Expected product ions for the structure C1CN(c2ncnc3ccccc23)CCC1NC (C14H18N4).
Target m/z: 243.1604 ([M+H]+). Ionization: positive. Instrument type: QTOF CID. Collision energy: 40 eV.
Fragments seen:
s (over 30%)	158.072 [C9H8N3+]
m (5 to 30%)	129.045 [C8H5N2+] 131.061 [C8H7N2+] 146.072 [C8H8N3+] 157.064 [C9H7N3+]
w (up to 5%)	184.088 [C11H10N3+] 212.119 [C13H14N3+]
Ion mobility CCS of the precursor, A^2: 155.2
